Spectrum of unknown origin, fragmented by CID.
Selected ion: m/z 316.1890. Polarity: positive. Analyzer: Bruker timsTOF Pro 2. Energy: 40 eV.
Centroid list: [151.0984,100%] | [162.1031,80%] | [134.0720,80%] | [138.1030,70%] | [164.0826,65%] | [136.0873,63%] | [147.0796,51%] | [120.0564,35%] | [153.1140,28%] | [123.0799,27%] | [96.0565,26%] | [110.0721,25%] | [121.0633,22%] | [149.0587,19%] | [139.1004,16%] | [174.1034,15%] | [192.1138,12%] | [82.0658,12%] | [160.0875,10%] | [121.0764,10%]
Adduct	[M+H]+
Precursor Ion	C15H22N7O+
Fragments	162.1031 C9H12N3+, 151.0984 C7H11N4+, 134.0720 C7H8N3+
Formula	C15H21N7O
Rdbe	9
Groups	amide; tertiary amine; pyridine
Smiles	Cc1nnc2n1CC(C(=O)Nc1cccnc1N(C)C)N(C)C2
